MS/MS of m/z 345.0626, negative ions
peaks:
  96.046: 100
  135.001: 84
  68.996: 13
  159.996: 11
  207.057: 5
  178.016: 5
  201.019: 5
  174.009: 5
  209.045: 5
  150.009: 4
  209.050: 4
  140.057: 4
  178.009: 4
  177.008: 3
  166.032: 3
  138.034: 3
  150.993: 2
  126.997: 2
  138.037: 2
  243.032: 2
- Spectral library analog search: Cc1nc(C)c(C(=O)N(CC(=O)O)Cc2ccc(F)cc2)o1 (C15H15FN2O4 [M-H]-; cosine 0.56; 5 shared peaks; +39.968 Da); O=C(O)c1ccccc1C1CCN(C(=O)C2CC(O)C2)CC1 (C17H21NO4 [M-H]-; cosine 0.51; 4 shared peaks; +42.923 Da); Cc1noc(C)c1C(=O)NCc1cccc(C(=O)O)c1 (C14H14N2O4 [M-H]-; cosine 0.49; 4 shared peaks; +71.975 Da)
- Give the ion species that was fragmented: [M-H]-
- Uncharged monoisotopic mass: 346.0696
- Suggest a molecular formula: C15H14ClF3N2O2
- What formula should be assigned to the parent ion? C15H13ClF3N2O2-
- Annotated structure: Cc1nc(C)c(C(=O)NC(CC(F)(F)F)c2ccc(Cl)cc2)o1
- Best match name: N-[1-(4-chlorophenyl)-3,3,3-trifluoropropyl]-2,4-dimethyl-1,3-oxazole-5-carboxamide
- Which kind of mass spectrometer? Bruker timsTOF Pro 2
- Collision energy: 60 eV
- CCS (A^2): 178.8
